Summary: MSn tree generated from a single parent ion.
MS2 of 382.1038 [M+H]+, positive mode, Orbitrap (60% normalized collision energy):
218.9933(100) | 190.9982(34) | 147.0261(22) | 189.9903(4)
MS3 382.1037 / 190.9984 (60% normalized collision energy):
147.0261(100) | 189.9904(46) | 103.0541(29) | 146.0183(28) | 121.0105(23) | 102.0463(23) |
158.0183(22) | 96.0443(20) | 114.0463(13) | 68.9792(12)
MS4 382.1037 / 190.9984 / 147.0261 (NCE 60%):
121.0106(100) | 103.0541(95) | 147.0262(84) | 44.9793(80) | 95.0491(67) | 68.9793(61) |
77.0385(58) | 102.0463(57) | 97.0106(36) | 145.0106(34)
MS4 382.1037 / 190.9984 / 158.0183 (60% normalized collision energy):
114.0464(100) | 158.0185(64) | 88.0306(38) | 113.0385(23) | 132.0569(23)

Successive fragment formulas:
C20H20N3OS2+, minus C10H13N3O gives C10H7S2+, minus CS gives C9H7S+
C20H20N3OS2+, minus C10H13N3O gives C10H7S2+, minus HS gives C10H6S+
formula: C20H19N3OS2
smiles: O=C(c1cc2c(s1)-c1ccsc1CC2)N1CCN(c2ccccn2)CC1
